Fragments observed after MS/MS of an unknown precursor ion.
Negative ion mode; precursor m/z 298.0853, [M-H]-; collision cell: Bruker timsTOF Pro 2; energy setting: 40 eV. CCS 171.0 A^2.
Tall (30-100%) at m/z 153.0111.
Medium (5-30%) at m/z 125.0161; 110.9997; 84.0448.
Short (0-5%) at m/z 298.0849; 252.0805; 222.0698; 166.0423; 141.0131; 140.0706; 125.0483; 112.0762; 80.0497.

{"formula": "C14H18ClNO4", "rdbe": "6", "smiles": "CC(O)(CN1CCOC(c2cccc(Cl)c2)C1)C(=O)O", "name": "3-[2-(3-chlorophenyl)morpholin-4-yl]-2-hydroxy-2-methylpropanoic acid"}
